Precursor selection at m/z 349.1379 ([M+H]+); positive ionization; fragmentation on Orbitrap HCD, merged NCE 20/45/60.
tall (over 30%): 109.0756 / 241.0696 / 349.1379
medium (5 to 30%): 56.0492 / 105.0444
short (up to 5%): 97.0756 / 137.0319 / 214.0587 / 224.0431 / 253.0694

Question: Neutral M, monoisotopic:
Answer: 348.1310
Question: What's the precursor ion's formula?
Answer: C16H16F3N6+
Question: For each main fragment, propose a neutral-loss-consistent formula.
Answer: 241.0696 C10H8F3N4+; 224.0431 C10H5F3N3+; 109.0756 C6H9N2+; 105.0444 C6H5N2+
Question: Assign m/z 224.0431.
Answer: C10H5F3N3+
Question: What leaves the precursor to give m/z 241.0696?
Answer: C6H8N2
Question: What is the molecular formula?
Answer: C16H15F3N6
Question: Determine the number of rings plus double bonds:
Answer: 11
Question: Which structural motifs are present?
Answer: aniline nitrogen, pyridine, pyrazole, pyrimidine, trifluoromethyl
Question: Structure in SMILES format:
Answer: Cc1c(CNc2cc(C(F)(F)F)nc(-c3cccnc3)n2)cnn1C
